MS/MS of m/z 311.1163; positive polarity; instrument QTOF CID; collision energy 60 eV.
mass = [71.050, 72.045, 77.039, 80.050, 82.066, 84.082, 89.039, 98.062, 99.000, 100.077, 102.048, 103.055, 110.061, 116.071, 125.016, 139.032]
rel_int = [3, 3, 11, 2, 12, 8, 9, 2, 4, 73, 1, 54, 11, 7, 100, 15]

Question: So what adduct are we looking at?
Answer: [M+H]+
Question: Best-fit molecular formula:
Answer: C15H19ClN2O3
Question: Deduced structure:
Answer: NC(=O)C1(O)CCCN(C(=O)CCc2ccc(Cl)cc2)C1
Question: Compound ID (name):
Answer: 1-[3-(4-chlorophenyl)propanoyl]-3-hydroxypiperidine-3-carboxamide
